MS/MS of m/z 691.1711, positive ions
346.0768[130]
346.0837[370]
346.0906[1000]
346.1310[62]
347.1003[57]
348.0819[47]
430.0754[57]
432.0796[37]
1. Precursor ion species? [2M+H]+
2. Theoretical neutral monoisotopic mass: 345.0817
3. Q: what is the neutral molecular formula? C13H19N3O4S2
4. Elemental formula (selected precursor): C26H39N6O8S4+
5. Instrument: Bruker timsTOF Pro 2
6. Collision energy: 20 eV
7. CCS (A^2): 239.3
